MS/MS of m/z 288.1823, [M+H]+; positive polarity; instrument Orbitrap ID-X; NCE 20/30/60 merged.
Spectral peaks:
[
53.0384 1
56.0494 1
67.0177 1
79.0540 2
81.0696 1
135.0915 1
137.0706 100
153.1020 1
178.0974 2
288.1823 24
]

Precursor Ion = C15H22N5O+
Formula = C15H21N5O
Rdbe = 8
Smiles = Cc1nn(C)c(C)c1C(=O)NCc1cccc(N(C)C)n1
